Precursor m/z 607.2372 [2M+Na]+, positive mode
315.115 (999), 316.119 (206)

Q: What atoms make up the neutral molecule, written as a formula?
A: C15H20N2O2S
Q: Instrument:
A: Bruker timsTOF Pro 2
Q: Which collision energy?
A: 20 eV
Q: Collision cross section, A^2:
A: 239.0
